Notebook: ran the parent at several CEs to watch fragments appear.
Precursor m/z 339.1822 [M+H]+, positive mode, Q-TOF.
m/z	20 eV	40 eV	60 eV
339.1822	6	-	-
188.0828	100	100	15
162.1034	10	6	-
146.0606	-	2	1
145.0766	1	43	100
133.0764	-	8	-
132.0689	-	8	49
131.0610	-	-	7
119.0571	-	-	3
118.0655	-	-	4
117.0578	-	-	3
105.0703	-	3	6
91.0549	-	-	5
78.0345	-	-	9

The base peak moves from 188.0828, C10H10N3O+, at the lowest energy to 145.0766, C9H9N2+, at the highest.
Provide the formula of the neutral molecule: C19H22N4O2
Suggested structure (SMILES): COCc1ccccc1CNC(=O)NCCc1cn2ccccc2n1
What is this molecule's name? 3-(2-{imidazo[1,2-a]pyridin-2-yl}ethyl)-1-{[2-(methoxymethyl)phenyl]methyl}urea
